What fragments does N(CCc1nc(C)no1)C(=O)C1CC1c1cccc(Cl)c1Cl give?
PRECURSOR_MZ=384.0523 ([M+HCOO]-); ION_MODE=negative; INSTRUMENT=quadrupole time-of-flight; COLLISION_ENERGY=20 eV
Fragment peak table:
97.040 10 C4H5N2O-
227.999 100 C10H8Cl2NO-
338.048 61 C15H14Cl2N3O2-
